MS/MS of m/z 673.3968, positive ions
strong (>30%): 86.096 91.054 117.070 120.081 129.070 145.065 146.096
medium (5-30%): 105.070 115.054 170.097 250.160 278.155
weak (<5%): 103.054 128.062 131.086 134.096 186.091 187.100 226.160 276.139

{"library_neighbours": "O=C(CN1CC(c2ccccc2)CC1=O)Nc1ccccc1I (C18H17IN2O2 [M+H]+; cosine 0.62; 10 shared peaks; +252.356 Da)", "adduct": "[M+H]+", "formula": "C39H52N4O6", "fragments": "278.155 C19H20NO+; 146.096 C10H12N+; 145.065 C10H9O+; 129.070 C10H9+; 120.081 C8H10N+; 117.070 C9H9+; 91.054 C7H7+; 86.096 C5H12N+", "diagnostic_ions": "120.081 = phenylalanine immonium, 91.054 = benzyl/tropylium, 86.096 = leucine/isoleucine immonium", "smiles": "CC(C)CC(NC(=O)C(Cc1ccccc1)CC(O)C(Cc1ccccc1)NC(=O)OC(C)(C)C)C(=O)NC(Cc1ccccc1)C(N)=O", "instrument": "Orbitrap ID-X", "collision_energy": "60% (normalized)"}
